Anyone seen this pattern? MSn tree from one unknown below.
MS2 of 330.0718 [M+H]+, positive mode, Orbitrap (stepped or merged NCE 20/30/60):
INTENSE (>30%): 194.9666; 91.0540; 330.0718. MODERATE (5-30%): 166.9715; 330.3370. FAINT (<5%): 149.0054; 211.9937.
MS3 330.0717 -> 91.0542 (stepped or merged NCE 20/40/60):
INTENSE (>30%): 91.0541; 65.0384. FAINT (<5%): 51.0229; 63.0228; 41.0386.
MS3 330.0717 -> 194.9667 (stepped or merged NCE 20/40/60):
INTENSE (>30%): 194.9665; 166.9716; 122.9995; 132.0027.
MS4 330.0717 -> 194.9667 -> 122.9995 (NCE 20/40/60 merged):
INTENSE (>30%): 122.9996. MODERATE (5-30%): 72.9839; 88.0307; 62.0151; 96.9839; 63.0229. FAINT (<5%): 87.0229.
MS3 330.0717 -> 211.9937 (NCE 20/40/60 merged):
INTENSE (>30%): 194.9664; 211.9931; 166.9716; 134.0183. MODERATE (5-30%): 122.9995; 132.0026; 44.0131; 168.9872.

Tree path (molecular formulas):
C18H17ClNOS+ -(C11H10ClNOS)-> C7H7+
C18H17ClNOS+ -(C9H13N)-> C9H4ClOS+
C18H17ClNOS+ -(C9H10)-> C9H7ClNOS+
1. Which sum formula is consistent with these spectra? C18H16ClNOS
2. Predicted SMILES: O=C(NCCCc1ccccc1)c1sc2ccccc2c1Cl
